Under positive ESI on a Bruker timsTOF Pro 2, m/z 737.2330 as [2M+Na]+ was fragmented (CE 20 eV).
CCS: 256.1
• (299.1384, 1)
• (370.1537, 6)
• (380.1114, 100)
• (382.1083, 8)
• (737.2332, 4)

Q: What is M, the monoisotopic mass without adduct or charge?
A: 357.1210
Q: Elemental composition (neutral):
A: C17H21F2NO3S
Q: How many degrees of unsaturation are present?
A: 7
